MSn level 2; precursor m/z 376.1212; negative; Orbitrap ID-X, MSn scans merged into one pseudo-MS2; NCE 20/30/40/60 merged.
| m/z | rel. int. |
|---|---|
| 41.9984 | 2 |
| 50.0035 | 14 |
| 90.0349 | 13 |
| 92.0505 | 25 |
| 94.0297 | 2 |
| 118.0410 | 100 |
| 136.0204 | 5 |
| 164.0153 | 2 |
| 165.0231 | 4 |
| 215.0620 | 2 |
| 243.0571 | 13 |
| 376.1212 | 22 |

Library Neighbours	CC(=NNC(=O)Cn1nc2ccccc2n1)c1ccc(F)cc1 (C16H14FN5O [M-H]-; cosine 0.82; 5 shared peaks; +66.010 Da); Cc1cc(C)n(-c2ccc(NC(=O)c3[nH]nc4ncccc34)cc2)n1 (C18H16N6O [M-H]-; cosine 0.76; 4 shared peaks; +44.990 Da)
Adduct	[M-H]-
Candidate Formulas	C13H24N5O4PS (-0.5 ppm), C20H16FN5O2 (-0.9 ppm), C14H24ClN5O3S (-1.0 ppm), C11H18F2N9O2P (-1.2 ppm), C10H22F3N7OS2 (+1.4 ppm); 51 CHNOPSFCl formulas within 5 ppm
Formula	C20H16FN5O2
Diagnostic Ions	41.9984 = cyanate
Smiles	c1ccc2c(c1)nnn2CC(=O)NCc1ccc(Oc2cccnc2)c(F)c1
